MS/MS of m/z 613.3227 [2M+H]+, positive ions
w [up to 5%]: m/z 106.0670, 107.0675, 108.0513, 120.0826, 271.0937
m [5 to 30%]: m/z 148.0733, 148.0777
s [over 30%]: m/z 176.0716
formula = C16H22N2O4
smiles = CCCCC(NC(=O)c1cc(NC(C)=O)ccc1C)C(=O)O
instrument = Bruker timsTOF Pro 2
collision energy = 60 eV
ccs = 247.0
